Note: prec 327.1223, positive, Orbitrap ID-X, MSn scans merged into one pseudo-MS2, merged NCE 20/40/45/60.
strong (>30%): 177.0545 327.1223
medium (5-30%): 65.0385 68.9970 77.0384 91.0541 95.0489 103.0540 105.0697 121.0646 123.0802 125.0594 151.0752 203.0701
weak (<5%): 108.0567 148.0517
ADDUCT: [M+H]+
NEUTRAL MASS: 326.1154
PRECURSOR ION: C19H19O5+
FORMULA: C19H18O5
CLASS: Phenylpropanoids and polyketides / Coumarins and derivatives
SMILES: COc1cccc(OCCOc2ccc3c(C)cc(=O)oc3c2)c1
NAME: 7-[2-(3-methoxyphenoxy)ethoxy]-4-methyl-2H-chromen-2-one
